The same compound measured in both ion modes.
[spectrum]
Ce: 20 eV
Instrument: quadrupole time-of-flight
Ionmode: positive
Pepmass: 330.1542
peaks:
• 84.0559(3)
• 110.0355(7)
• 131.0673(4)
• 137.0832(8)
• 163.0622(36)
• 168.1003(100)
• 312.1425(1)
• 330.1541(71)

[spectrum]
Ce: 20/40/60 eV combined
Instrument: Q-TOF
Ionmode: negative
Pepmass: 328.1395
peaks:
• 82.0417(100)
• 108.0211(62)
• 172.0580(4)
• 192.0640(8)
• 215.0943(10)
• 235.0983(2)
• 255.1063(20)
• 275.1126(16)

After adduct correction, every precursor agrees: 329.1469 from 330.1542 as [M+H]+; 329.1468 from 328.1395 as [M-H]-.
Elemental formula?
C14H18F3N5O
Fragment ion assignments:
from the [M+H]+ precursor, 168.1003 C7H13F3N+; 163.0622 C7H7N4O+; 131.0673 C7H9F2+; 110.0355 C4H4N3O+
Tentative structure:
N#CCCn1ccc(NC(=O)NC(C2CCCC2)C(F)(F)F)n1
